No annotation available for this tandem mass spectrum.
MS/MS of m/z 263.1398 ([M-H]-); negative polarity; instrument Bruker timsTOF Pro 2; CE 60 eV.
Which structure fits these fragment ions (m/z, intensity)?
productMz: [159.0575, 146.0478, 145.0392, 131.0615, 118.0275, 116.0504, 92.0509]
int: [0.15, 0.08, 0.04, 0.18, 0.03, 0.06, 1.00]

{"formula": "C14H20N2O3", "smiles": "Cc1ccc(C(=O)N(CC(=O)O)CC(C)(C)C)cn1"}
